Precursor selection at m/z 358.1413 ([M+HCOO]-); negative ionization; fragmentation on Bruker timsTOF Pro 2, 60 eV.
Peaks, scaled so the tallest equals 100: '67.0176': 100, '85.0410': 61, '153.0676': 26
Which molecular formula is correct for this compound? C17H19N3O3
Best-matching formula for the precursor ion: C18H20N3O5-
Groups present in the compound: amide; urea; benzene ring; furan
Compound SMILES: O=C(NCCNC(=O)c1ccco1)NC1CCc2ccccc21
